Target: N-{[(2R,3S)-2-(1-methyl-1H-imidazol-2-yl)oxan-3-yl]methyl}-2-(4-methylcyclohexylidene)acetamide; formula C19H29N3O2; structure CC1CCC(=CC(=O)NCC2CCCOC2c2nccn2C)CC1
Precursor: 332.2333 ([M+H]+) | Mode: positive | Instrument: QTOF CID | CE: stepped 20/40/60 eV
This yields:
m/z 332.234:1.00 <C19H30N3O2+>;167.119:0.59 <C9H15N2O+>;179.119:0.16 <C10H15N2O+>;137.098:0.14 <C9H13O+>;196.146:0.09 <C10H18N3O+>;149.108:0.05 <C9H13N2+>;109.102:0.05 <C8H13+>;93.071:0.04 <C7H9+>;122.085:0.03 <C7H10N2+>;121.077:0.03 <C7H9N2+>;107.061:0.02 <C6H7N2+>.
CCS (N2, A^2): 186.8
